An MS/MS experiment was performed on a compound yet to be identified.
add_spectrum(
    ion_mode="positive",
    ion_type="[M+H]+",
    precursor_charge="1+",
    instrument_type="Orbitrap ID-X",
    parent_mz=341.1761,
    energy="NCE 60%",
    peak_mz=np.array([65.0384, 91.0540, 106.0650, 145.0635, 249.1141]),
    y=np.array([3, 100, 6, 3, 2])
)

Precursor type [M+H]+; M(neutral) = 341.1761 - 1.0073 = 340.1688 Da.
Note: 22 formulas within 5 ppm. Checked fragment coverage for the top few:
C22H20N4 +0.1 ppm, 100%
C14H21F5N4 +0.5 ppm, 100%
C12H18F2N10 +1.3 ppm, 100%
C9H19F3N10O -2.1 ppm, 100%
C19H21FN4O -3.3 ppm, 100%
Result: C22H20N4 (+0.1 ppm, RDBE 15). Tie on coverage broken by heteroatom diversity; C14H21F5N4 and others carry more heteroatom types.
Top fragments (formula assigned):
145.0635 C8H7N3+, loss of C14H14N
106.0650 C7H8N+, loss of C15H13N3
91.0540 C7H7+, loss of C15H14N4; benzyl/tropylium
Name: DBeQ; Formula: C22H20N4; SMILES: c1ccc(CNc2nc(NCc3ccccc3)c3ccccc3n2)cc1
What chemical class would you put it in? Organoheterocyclic compounds > Diazanaphthalenes > Benzodiazines
